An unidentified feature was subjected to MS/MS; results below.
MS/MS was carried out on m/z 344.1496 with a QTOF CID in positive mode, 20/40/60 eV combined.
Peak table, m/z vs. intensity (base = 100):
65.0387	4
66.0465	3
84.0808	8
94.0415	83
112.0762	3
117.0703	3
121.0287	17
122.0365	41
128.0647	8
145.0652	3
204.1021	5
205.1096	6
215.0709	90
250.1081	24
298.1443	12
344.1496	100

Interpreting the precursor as [M+H]+ gives M = 344.1496 - 1.0073, i.e. 343.1423 Da.
10 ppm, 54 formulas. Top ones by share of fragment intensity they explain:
C12H21N7O3S -1.0 ppm, 98%
C19H21NO5 +1.0 ppm, 98%
C12H18FN7O4 +5.5 ppm, 98%
Equal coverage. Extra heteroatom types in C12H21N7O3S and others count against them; C19H21NO5 stands (+1.0 ppm, RDBE 10).
Assign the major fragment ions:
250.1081 C13H16NO4+, loss of C6H6O
215.0709 C13H11O3+, loss of C6H11NO2
122.0365 C7H6O2+, loss of C12H16NO3
121.0287 C7H5O2+, loss of C12H17NO3
94.0415 C6H6O+, loss of C13H16NO4
Rough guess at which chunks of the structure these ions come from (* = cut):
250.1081 *Cc1cc(C(=O)N2CCC(C)(C(=O)O)C2)oc1C
215.0709 *C(=O)c1cc(COc2ccccc2)c(C)o1
122.0365 *Cc1cc(C(*)=O)oc1C
121.0287 *Cc1cc(C(*)=O)oc1C
It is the C19H21NO5 compound drawn as Cc1oc(C(=O)N2CCC(C)(C(=O)O)C2)cc1COc1ccccc1.
